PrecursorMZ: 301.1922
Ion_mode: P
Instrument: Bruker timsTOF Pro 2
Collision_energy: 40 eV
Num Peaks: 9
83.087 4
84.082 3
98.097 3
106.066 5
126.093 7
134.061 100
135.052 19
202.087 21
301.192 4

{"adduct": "[M+H]+", "formula": "C18H24N2O2", "smiles": "C1CCN(C(=O)c2ccc(NC(=O)C3CC3)c(C)c2)CC1C"}
